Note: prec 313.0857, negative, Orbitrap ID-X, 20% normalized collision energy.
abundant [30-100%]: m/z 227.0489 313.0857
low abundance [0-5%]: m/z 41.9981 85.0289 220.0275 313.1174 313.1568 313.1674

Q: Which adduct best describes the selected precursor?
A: [M-H]-
Q: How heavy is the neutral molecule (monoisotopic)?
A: 314.0936
Q: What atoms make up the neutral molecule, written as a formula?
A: C13H18N2O5S
Q: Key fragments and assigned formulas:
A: 227.0489 C9H11N2O3S-; 41.9981 CNO-
Q: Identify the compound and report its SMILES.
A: CC(CNC(=O)c1cccc(S(=O)(=O)N(C)C)c1)C(=O)O
